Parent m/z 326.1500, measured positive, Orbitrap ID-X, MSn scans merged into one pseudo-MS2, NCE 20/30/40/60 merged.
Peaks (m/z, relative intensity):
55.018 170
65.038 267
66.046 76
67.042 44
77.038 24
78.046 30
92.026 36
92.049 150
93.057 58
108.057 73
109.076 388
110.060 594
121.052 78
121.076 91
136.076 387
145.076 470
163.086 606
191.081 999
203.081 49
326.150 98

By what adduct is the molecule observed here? [M+H]+. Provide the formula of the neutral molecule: C18H19N3O3. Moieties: amide; lactam; methoxy; benzene ring; pyridine. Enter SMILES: COc1ccc(N2CC(C(=O)Nc3cc(C)ccn3)CC2=O)cc1.
